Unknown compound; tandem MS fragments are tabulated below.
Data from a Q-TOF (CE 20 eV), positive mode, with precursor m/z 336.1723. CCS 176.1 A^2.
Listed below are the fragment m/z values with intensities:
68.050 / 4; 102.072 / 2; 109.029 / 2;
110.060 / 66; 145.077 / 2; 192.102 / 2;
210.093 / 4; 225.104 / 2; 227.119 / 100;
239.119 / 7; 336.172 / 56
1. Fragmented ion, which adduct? [M+H]+
2. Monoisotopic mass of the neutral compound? 335.1645
3. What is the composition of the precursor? C17H23FN3O3+
4. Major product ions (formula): 239.119 C12H16FN2O2+, 227.119 C11H16FN2O2+, 210.093 C11H13FNO2+, 110.060 C6H8NO+, 68.050 C4H6N+
5. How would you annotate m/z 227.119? C11H16FN2O2+
6. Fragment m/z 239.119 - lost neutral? C5H7NO
7. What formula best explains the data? C17H22FN3O3
8. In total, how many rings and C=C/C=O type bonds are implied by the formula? 8
9. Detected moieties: amide; tertiary amine; pyrrolidine; furan
10. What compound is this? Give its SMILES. Cc1noc(C)c1CN1CC(F)CC1CNC(=O)c1ccoc1C
